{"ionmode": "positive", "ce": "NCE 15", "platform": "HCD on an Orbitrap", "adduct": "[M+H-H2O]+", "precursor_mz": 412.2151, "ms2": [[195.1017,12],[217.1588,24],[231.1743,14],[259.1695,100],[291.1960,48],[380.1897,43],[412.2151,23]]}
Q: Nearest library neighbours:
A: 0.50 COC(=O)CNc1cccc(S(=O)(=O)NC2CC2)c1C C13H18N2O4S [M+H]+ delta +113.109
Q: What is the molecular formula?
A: C21H35NO6S
Q: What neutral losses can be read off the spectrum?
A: CH4O (methanol) to 380.1897
Q: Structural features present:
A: carboxylic acid; lactone; alcohol; methoxy; primary amine; thioether
Q: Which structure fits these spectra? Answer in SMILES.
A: COC1C=CC(C)(O)C(SCC(N)C(=O)O)CC(=O)OC(C)C(C)CCC=C1C
